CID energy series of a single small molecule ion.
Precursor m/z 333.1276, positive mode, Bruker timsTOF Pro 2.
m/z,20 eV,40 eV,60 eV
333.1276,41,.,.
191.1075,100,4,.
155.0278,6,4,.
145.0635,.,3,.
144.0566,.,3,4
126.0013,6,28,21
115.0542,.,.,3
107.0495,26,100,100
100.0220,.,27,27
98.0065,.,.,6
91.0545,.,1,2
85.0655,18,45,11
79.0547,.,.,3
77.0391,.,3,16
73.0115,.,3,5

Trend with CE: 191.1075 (C12H15O2+) dominant early, 107.0495 (C7H7O+) dominant late.
Give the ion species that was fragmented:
[M+H]+
Which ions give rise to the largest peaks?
191.1075 C12H15O2+, 126.0013 C5H4NOS+, 107.0495 C7H7O+, 100.0220 C4H6NS+, 85.0655 C5H9O+, 77.0391 C6H5+
Formula:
C17H20N2O3S
Any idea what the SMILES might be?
Cc1ncsc1C(=O)NCc1ccc(OCC2CCCO2)cc1
